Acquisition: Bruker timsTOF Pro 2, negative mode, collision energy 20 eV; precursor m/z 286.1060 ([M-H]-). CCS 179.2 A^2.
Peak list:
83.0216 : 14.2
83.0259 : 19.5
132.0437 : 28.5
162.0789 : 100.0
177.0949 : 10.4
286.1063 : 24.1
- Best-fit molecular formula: C12H13N7O2
- Annotate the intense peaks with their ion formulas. 162.0789 C7H8N5-; 83.0259 C3H3N2O-
- Lost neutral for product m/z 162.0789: C5H4N2O2
- Which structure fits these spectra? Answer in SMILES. CN(C)c1ncnc2c1ncn2CC(=O)Nc1ccon1
- What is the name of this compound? 2-[6-(dimethylamino)-9H-purin-9-yl]-N-(1,2-oxazol-3-yl)acetamide
